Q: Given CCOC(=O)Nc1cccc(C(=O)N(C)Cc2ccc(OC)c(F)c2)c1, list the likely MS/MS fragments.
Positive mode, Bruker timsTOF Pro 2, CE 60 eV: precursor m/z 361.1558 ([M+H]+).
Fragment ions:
Product m/z	INTENSITY	label
77.039	0.271	C6H5+
91.054	0.043	C7H7+
95.029	0.021	C6H4F+
96.037	0.114	C6H5F+
105.034	0.175	C7H5O+
109.045	0.072	C7H6F+
124.033	0.061	C7H5FO+
139.056	1.000	C8H8FO+
